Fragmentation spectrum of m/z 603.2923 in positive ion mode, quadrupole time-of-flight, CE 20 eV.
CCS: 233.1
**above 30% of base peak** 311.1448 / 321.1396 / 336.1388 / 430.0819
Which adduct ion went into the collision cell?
[2M+H]+
Q: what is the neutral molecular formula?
C16H19N3O3
Formula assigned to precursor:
C32H39N6O6+
